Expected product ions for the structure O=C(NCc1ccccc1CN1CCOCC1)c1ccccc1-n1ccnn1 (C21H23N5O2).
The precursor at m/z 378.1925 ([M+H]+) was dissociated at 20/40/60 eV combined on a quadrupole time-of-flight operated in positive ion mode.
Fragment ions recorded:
77.039 : 10 C6H5+; 79.055 : 7 C6H7+; 102.035 : 6 C7H4N+;
103.055 : 10 C8H7+; 105.070 : 100 C8H9+; 116.050 : 29 C8H6N+;
143.061 : 37 C9H7N2+; 144.046 : 34 C9H6NO+; 146.060 : 20 C9H8NO+;
190.123 : 60 C12H16NO+; 263.119 : 13 C17H15N2O+; 378.193 : 80 C21H24N5O2+
